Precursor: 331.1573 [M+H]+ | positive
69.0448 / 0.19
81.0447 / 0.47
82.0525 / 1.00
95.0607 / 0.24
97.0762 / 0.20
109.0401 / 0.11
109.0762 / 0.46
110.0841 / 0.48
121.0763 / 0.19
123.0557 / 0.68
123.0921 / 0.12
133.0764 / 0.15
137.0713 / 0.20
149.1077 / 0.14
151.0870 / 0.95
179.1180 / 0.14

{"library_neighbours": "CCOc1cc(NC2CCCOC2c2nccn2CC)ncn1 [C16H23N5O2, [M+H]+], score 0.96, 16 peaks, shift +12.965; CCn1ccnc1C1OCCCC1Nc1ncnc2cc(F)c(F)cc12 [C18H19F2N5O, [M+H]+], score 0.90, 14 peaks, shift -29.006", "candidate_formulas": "C17H19FN4O2 (+2.5 ppm), C10H27N4O4PS (+2.9 ppm), C12H19F5N4O (+6.4 ppm), C19H22O5 (+10.0 ppm); 52 CHNOPSFCl formulas within 10 ppm", "formula": "C17H19FN4O2", "smiles": "CCn1ccnc1C1OCCCC1Nc1nc2cc(F)ccc2o1", "instrument": "Bruker timsTOF Pro 2", "collision_energy": "60 eV", "ccs": "175.7"}
